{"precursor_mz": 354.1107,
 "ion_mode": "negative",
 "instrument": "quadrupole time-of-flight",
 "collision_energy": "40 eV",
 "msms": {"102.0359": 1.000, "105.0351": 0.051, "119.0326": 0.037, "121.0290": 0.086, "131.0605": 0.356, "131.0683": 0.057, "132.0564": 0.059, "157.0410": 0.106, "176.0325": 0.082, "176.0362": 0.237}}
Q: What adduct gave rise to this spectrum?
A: [M+HCOO]-
Q: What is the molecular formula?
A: C17H15N3O3
Q: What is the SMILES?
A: N#Cc1cccc(CNC(=O)NCc2ccc3c(c2)OCO3)c1
